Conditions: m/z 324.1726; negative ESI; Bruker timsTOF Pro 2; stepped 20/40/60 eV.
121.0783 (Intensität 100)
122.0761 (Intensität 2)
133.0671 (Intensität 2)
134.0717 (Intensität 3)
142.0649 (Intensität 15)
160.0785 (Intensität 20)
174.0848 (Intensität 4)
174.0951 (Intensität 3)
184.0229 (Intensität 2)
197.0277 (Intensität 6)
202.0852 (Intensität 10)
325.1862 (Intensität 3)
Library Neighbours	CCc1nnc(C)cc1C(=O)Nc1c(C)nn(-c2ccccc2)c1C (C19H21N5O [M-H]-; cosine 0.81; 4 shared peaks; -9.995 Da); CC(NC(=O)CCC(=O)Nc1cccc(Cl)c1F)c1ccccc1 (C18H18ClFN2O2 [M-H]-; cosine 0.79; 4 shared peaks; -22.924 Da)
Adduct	[M-H]-
Formula	C19H23N3O2
Smiles	Cc1ccc(NC(=O)NCC2(c3ccccc3)CC(O)C2)c(C)n1
